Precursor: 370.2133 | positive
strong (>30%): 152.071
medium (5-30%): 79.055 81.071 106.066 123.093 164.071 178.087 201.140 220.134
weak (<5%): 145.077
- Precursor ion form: [M+H]+
- Chemical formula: C21H27N3O3
- Formula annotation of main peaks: 220.134 C13H18NO2+, 178.087 C10H12NO2+, 164.071 C9H10NO2+, 152.071 C8H10NO2+, 123.093 C7H11N2+, 106.066 C7H8N+, 81.071 C6H9+, 79.055 C6H7+
- Resolved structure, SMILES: Cc1cccnc1CNC(=O)C(CC(C)C)N1C(=O)C2CC=CCC2C1=O
- Which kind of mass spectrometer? Bruker timsTOF Pro 2
- Energy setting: 40 eV
- Collision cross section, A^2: 188.3
